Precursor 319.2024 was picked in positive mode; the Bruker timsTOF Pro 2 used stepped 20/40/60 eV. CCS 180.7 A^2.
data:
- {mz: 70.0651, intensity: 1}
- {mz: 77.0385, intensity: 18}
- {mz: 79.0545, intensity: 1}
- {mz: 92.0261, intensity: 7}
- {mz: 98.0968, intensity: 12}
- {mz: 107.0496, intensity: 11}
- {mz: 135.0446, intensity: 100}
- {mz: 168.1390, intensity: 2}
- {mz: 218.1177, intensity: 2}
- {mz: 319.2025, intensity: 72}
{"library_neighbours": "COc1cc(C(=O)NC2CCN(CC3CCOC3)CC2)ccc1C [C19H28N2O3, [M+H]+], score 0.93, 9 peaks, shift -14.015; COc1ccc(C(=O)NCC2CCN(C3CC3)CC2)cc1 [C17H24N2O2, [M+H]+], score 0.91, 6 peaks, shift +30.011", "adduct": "[M+H]+", "formula": "C18H26N2O3", "fragments": "135.0446 C8H7O2+; 107.0496 C7H7O+; 98.0968 C6H12N+; 92.0261 C6H4O+; 77.0385 C6H5+", "groups": "amide, methoxy, tertiary amine, benzene ring, piperidine", "smiles": "COc1ccc(C(=O)NC2CCN(CC3CCOC3)CC2)cc1"}
